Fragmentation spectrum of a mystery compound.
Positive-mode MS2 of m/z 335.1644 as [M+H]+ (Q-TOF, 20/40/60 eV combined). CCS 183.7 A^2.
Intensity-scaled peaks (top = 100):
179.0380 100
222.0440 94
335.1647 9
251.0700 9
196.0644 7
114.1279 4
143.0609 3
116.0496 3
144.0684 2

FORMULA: C17H23ClN4O
GROUPS: urea, benzene ring, imidazole, aryl chloride
SMILES: Cn1c(CNC(=O)N2CC(C)(C)C2(C)C)nc2cccc(Cl)c21
